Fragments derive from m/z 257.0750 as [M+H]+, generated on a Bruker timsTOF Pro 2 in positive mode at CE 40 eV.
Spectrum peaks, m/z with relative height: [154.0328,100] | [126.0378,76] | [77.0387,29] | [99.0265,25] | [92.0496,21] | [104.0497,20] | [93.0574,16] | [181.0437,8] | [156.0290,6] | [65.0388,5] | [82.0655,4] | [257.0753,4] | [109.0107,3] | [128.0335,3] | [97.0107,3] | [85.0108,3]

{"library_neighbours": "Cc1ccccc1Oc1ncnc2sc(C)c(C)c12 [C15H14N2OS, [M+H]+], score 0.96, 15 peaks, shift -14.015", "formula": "C14H12N2OS", "precursor_ion": "C14H13N2OS+", "rdbe": "10", "smiles": "O(c1ccccc1)c1ncnc2sc(C)c(C)c12", "name": "5,6-dimethyl-4-phenoxythieno[2,3-d]pyrimidine"}
